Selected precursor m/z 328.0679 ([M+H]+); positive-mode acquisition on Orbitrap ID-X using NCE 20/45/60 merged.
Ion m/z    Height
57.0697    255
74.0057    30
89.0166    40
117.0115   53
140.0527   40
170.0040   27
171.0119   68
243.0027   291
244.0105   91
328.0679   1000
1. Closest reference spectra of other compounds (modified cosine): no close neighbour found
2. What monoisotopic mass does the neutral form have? 327.0608
3. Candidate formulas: C14H15ClFN3OS (-0.7 ppm), C7H14F5N5S2 (-1.4 ppm), C16H16Cl2FNO (+4.1 ppm); 43 CHNOPSFCl formulas within 5 ppm
4. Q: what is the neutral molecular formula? C14H15ClFN3OS
5. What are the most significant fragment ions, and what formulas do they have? 244.0105 C9H8ClFN3S+; 140.0527 C7H10NS+; 57.0697 C4H9+
6. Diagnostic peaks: 57.0697 = butyl cation
7. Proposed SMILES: CC(C)(C)C(=O)c1sc(Nc2ccc(F)c(Cl)c2)nc1N
